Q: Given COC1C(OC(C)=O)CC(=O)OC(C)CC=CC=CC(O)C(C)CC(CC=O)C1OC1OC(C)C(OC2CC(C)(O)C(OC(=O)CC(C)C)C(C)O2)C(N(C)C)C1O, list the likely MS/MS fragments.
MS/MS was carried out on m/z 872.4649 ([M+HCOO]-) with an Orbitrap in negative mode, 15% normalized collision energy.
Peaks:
{59.0132, 40}[C2H3O2-]  {129.0915, 70}[C7H13O2-]  {157.0861, 100}[C8H13O3-]
{172.0972, 25}[C8H14NO3-]  {201.1122, 35}[C10H17O4-]
